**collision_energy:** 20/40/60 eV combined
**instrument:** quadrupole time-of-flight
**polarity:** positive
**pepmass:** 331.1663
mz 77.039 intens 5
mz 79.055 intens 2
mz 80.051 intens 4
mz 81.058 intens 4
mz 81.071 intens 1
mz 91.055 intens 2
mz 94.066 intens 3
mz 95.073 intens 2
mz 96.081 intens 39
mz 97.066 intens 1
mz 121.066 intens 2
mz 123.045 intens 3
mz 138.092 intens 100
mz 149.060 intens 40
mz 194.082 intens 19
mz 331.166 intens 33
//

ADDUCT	[M+H]+
NEUTRAL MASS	330.1580
PRECURSOR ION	C18H23N2O4+
FRAGMENTS	194.082 C10H12NO3+; 149.060 C9H9O2+; 138.092 C8H12NO+; 96.081 C6H10N+; 94.066 C6H8N+; 81.058 C5H7N+; 80.051 C5H6N+; 77.039 C6H5+
DIAGNOSTIC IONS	77.039 = phenyl
FORMULA	C18H22N2O4
RDBE	9
GROUPS	amide, benzene ring
SMILES	C(C(=O)NC(C)(C)c1c(C)noc1C)c1ccc2c(c1)OCCO2
NAME	2-(2,3-dihydro-1,4-benzodioxin-6-yl)-N-[2-(3,5-dimethyl-1,2-oxazol-4-yl)propan-2-yl]acetamide
